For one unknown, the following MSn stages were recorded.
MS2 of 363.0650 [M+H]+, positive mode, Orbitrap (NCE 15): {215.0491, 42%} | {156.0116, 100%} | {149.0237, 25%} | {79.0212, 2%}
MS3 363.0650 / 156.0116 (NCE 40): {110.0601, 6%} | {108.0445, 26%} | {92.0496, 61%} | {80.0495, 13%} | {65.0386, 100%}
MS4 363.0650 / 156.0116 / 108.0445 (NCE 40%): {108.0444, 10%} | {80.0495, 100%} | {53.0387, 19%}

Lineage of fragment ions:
C16H15N2O6S+, minus C10H9NO4 gives C6H6NO2S+, minus OS gives C6H6NO+
Proposed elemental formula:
C16H14N2O6S
Identify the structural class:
Benzene and substituted derivatives / Anilides
Connectivity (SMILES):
c1cc(NC(=O)c2ccccc2C(=O)O)ccc1S(=O)(=O)NC(C)=O
Identified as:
Phthalylsulfacetamide
